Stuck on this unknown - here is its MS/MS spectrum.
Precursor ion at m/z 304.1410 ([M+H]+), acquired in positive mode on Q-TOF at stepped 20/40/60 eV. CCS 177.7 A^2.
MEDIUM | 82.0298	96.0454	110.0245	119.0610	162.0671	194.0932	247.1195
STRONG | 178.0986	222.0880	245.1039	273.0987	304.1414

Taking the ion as [M+H]+, the neutral mass is 304.1410 - 1.0073 = 303.1337 Da.
10 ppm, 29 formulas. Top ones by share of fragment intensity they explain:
C14H17N5O3 +1.9 ppm, 100%
C9H18ClN9O +4.7 ppm, 97%
C12H16F3N5O +10.0 ppm, 95%
Assigned: C14H17N5O3; ppm error +1.9; rings + double bonds 9.
Fragment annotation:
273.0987 C13H13N4O3+, loss of methylamine (CH5N)
247.1195 C12H15N4O2+, loss of C2H3NO
245.1039 C12H13N4O2+, loss of C2H5NO
222.0880 C10H12N3O3+, loss of C4H6N2
178.0986 C9H12N3O+, loss of C5H6N2O2
110.0245 C5H4NO2+, loss of C9H14N4O
82.0298 C4H4NO+, loss of C10H14N4O2
Fragment-to-structure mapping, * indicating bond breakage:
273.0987 *C(=O)CC(NC(=O)c1cc(C)no1)C(*)c1ccnn1C
247.1195 *CC(NC(=O)c1cc(C)no1)C(*)c1ccnn1C
245.1039 *CC(NC(=O)c1cc(C)no1)C(*)c1ccnn1C
222.0880 *C1C(NC(=O)c2cc(C)no2)CC(=O)N1C
Record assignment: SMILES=Cc1cc(C(=O)NC2CC(=O)N(C)C2c2ccnn2C)on1; formula=C14H17N5O3
Configuration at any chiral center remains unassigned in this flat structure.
